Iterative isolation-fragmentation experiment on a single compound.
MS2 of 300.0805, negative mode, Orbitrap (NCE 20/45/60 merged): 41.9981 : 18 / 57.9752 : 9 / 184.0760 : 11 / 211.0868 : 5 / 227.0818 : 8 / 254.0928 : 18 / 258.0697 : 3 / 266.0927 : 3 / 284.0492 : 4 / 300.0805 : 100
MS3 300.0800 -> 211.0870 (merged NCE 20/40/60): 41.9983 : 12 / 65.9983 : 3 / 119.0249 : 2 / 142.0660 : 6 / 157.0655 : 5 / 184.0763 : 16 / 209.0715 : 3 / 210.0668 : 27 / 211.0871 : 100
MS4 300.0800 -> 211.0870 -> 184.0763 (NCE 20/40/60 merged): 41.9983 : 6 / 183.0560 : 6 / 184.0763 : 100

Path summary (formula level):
C15H14N3O2S- -(C2H3NOS)-> C13H11N2O- -(CHN)-> C12H10NO-
Ionized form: [M-H]-. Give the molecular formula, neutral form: C15H15N3O2S. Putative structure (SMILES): CSc1nc(=O)c2c([nH]1)NC(=O)CC2c1ccc(C)cc1. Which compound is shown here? 5-(4-methylphenyl)-2-(methylsulfanyl)-3H,4H,5H,6H,7H,8H-pyrido[2,3-d]pyrimidine-4,7-dione.
